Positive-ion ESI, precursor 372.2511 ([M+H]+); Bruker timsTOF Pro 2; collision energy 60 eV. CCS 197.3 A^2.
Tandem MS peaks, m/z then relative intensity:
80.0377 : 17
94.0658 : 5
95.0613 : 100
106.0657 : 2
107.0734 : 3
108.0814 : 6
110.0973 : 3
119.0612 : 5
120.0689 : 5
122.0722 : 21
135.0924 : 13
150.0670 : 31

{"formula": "C19H29N7O", "smiles": "CN(CC1CCCN(C)C1c1cnn(C)c1)C(=O)c1cnc(N(C)C)cn1"}
